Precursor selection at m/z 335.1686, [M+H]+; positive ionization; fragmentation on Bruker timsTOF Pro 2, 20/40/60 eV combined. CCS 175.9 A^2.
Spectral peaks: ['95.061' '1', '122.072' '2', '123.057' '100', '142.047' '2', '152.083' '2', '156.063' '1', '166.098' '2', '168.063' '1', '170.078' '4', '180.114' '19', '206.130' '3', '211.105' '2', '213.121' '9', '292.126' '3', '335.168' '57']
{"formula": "C17H20F2N4O", "smiles": "Cc1[nH]nc(C(=O)N2CCCN(c3ccc(F)c(F)c3)CC2)c1C"}
